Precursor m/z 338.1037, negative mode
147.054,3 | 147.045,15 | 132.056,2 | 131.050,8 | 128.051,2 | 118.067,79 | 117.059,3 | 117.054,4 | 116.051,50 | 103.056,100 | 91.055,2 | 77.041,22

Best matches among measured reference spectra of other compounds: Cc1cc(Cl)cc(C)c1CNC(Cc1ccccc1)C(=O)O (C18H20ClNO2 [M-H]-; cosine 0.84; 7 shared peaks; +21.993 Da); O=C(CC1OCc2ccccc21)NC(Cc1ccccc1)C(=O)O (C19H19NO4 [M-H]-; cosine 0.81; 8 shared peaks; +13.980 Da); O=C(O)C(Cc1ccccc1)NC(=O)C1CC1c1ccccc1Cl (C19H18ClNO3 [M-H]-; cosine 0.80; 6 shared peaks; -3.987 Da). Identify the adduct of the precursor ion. [M-H]-. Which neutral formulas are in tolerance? C19H17NO5 (+0.9 ppm), C12H19F6NOS (+5.4 ppm), C19H18ClN3O (-8.4 ppm); 70 CHNOPSFCl formulas within 10 ppm. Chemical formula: C19H17NO5. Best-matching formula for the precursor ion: C19H16NO5-. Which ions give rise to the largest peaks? 118.067 C8H8N-, 116.051 C8H6N-, 103.056 C8H7-. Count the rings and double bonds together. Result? 12. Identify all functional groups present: carboxylic acid; lactone; amide; benzene ring. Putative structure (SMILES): O=C(CC1OC(=O)c2ccccc21)NC(Cc1ccccc1)C(=O)O. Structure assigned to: 2-[2-(3-oxo-1,3-dihydro-2-benzofuran-1-yl)acetamido]-3-phenylpropanoic acid. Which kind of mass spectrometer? Bruker timsTOF Pro 2. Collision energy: 60 eV. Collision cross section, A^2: 179.5.
